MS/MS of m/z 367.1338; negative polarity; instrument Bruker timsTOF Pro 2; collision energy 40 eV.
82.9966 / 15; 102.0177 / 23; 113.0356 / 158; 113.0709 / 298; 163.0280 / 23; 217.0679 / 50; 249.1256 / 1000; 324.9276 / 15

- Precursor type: [M-H]-
- Neutral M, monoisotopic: 368.1406
- Which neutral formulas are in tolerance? C23H22F2S (+0.1 ppm), C17H24N2O5S (+1.3 ppm), C16H29ClO5S (-3.7 ppm); 99 CHNOPSFCl formulas within 10 ppm
- Empirical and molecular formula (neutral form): C17H24N2O5S
- Which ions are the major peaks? 113.0709 C5H9N2O-, 113.0356 C4H5N2O2-
- SMILES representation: COc1cc(CC(=O)NC(C)C(=O)N2CCS(=O)(=O)CC2)ccc1C
